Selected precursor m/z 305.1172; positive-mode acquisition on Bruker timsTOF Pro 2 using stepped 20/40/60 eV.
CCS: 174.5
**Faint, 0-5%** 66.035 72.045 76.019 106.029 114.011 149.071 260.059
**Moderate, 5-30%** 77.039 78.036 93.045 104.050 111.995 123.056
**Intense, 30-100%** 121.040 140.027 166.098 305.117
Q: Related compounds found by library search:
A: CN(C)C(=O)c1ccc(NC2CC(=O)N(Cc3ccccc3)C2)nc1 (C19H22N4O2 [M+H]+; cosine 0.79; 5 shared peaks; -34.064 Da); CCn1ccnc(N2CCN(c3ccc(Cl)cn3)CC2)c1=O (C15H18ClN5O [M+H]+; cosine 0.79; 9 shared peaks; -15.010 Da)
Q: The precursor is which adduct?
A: [M+H]+
Q: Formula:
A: C15H17ClN4O
Q: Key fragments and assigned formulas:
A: 166.098 C8H12N3O+, 140.027 C7H7ClN+, 123.056 C6H7N2O+, 121.040 C6H5N2O+, 111.995 C5H3ClN+, 104.050 C7H6N+, 93.045 C5H5N2+, 78.036 C5H4N+
Q: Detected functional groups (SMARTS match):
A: amide; pyridine; aryl chloride
Q: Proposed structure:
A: CC(Nc1ccc(C(=O)N(C)C)cn1)c1ccc(Cl)cn1
